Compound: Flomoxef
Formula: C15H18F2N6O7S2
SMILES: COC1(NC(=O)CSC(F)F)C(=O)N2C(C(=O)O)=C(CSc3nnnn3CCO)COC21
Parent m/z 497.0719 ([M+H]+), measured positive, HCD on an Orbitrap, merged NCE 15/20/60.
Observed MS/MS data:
(68.0493,0.10)
(96.9917,0.05) = C2H3F2S+
(110.0599,0.09)
(122.0473,0.49)
(123.0551,0.07)
(137.0709,0.57)
(153.0657,0.05)
(155.0814,0.11)
(167.0451,0.08) = C7H7N2O3+
(182.0448,0.06) = C8H8NO4+
(199.0712,1.00) = C6H13F2N2OS+
(323.0507,0.67) = C11H13F2N2O5S+
